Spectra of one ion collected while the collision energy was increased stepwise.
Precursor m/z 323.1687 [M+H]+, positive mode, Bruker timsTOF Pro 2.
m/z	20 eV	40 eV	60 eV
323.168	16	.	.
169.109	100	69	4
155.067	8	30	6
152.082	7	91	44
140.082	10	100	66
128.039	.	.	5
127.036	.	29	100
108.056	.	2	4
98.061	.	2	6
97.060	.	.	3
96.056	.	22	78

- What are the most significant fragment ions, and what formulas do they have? 169.109 C7H13N4O+, 155.067 C9H9F2+, 152.082 C7H10N3O+, 140.082 C6H10N3O+, 96.056 C4H6N3+
- Based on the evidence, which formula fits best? C16H20F2N4O
- Top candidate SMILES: CC(C)(NCc1nnc2n1CCOCC2)c1ccc(F)c(F)c1
